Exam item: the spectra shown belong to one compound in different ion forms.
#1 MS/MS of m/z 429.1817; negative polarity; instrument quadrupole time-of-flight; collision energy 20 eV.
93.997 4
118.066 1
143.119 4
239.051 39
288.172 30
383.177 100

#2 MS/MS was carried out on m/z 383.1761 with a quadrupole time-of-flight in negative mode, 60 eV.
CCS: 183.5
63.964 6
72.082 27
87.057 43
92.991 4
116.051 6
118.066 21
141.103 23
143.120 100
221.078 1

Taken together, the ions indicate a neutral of 384.1835 from 429.1817 as [M+HCOO]-; 384.1834 from 383.1761 as [M-H]-.
FORMULA: C17H28N4O4S
FRAGMENTS: from the [M+HCOO]- precursor, 383.177 C17H27N4O4S-; 288.172 C16H22N3O2-; 143.119 C7H15N2O-; 93.997 CH4NO2S-
SMILES: CNS(=O)(=O)Cc1ccc(CNC(=O)N(C)CC(=O)NC(C)(C)C)cc1
NAME: N-tert-butyl-2-{methyl[({4-[(methylsulfamoyl)methyl]phenyl}methyl)carbamoyl]amino}acetamide
